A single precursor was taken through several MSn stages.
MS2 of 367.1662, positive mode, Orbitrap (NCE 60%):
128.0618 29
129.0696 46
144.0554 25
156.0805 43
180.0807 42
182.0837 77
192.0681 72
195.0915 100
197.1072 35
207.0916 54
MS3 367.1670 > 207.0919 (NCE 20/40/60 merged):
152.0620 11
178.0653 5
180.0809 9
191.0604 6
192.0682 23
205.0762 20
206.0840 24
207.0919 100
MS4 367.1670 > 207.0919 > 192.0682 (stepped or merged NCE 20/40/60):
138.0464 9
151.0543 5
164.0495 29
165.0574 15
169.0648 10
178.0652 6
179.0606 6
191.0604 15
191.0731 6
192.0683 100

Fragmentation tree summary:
C22H19N6+ -(C8H8N4)-> C14H11N2+ -(CH3)-> C13H8N2+
1. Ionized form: [M+H]+
2. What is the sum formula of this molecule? C22H18N6
3. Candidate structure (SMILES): Cc1cc(C=CC#N)cc(C)c1Nc1ccnc(Nc2ccc(C#N)cc2)n1
4. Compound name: Rilpivirine
